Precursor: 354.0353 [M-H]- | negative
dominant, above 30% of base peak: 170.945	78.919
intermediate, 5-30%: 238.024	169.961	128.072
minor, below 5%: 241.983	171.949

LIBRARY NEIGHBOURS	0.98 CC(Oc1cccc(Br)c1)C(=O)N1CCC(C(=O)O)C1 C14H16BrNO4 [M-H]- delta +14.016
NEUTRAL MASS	355.0419
FORMULA	C15H18BrNO4
RDBE	7
GROUPS	carboxylic acid, amide, benzene ring, pyrrolidine, aryl bromide
SMILES	CC(Oc1cccc(Br)c1)C(=O)N1CCC(C)(C(=O)O)C1
NAME	1-[2-(3-bromophenoxy)propanoyl]-3-methylpyrrolidine-3-carboxylic acid
INSTRUMENT	Bruker timsTOF Pro 2
COLLISION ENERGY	40 eV
CCS	189.0
